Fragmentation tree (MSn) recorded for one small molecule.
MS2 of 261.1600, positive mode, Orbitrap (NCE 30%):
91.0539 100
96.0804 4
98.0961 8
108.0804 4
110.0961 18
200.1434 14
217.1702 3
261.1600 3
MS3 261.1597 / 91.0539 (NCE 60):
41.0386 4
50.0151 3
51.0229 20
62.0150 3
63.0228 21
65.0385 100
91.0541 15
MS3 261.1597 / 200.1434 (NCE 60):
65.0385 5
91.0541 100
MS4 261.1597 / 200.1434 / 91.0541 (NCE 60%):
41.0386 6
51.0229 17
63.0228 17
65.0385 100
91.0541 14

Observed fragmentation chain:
C15H21N2O2+, minus C8H14N2O2 gives C7H7+
C15H21N2O2+, minus CH3NO2 gives C14H18N+, minus C7H11N gives C7H7+
Which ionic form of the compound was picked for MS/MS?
[M+H]+
What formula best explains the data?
C15H20N2O2
Any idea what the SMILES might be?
CC1CN(C(=O)OCc2ccccc2)C12CCNC2
